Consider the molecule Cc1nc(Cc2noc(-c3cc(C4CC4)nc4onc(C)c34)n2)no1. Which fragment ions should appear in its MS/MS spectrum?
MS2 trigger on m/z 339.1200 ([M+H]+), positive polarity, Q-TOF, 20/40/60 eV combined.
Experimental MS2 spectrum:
strong (>30%): 339.121 [C16H15N6O3+]
medium (5-30%): 104.050 116.050 131.061 [C8H7N2+] 159.056 [C9H7N2O+] 160.060 174.079 187.052 216.078 242.093 268.085 269.104
weak (<5%): 89.039 132.046 173.072 [C10H9N2O+] 201.069 228.078 243.089 [C12H11N4O2+] 255.089 [C13H11N4O2+] 266.068
